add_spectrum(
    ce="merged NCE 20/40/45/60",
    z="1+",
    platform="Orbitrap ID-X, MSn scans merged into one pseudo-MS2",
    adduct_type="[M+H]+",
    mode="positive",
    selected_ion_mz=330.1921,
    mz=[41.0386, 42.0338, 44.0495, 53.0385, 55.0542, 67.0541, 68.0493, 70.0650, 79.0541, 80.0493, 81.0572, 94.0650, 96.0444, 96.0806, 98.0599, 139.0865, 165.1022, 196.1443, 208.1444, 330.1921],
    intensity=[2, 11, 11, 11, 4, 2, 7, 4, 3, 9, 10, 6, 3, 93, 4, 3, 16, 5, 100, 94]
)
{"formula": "C17H23N5O2", "groups": "amide; tertiary amine; pyridine; piperidine", "smiles": "N1(CC(=O)Nc2cccnc2)CCC(c2nnc(C(C)C)o2)CC1"}
